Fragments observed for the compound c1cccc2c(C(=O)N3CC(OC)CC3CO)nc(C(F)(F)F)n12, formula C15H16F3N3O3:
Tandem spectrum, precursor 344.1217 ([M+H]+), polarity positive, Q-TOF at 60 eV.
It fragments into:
above 30% of base peak:
90.035, 185.032 [C8H4F3N2+], 213.028 [C9H4F3N2O+]
5-30%:
78.035, 133.026, 135.036, 165.027
below 5%:
82.066 [C5H8N+], 158.022
CCS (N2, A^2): 173.3
